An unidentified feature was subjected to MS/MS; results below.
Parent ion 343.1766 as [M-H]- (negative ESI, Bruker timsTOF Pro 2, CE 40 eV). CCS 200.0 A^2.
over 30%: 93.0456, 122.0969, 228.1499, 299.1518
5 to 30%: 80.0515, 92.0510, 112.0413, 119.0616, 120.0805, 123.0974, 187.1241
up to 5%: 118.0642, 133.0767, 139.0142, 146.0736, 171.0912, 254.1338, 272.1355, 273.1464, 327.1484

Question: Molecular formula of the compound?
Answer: C18H24N4O3
Question: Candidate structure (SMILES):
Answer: N(CCC1CCN(c2ccncc2)CC1)C(=O)c1conc1COC
Question: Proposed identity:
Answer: 3-(methoxymethyl)-N-{2-[1-(pyridin-4-yl)piperidin-4-yl]ethyl}-1,2-oxazole-4-carboxamide
